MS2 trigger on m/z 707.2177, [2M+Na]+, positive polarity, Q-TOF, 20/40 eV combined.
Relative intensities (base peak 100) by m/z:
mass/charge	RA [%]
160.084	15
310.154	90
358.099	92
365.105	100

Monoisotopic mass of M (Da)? 342.1150. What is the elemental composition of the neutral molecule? C17H18N4O2S. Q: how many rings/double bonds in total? 11. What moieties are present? amide; methoxy; nitrile; thioether; benzene ring. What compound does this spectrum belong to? 2-[(4-cyano-5,6-dimethylpyridazin-3-yl)sulfanyl]-N-[(4-methoxyphenyl)methyl]acetamide. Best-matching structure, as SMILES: COc1ccc(CNC(=O)CSc2nnc(C)c(C)c2C#N)cc1.
